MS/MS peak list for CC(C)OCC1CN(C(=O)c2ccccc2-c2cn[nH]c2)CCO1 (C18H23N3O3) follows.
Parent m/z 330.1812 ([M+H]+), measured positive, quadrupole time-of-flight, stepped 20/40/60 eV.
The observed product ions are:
#,Product m/z,rel. int. [%],annotation
1,330.1827,6,C18H24N3O3+
2,288.1354,6,C15H18N3O3+
3,171.0560,100,C10H7N2O+
4,153.0453,29,C10H5N2+
5,143.0612,6,C9H7N2+
6,116.0500,21,C8H6N+
7,89.0393,7,C7H5+
CCS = 173.7
